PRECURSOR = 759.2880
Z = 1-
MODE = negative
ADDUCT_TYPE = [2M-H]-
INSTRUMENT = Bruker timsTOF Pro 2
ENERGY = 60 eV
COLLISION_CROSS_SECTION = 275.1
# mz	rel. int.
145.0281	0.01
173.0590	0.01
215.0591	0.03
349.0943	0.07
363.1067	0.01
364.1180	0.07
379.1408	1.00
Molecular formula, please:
C20H20N4O4
Translate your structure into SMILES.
COc1ccc(C2CCCN2C(=O)c2cc3c(=O)[nH]cnc3cn2)cc1OC
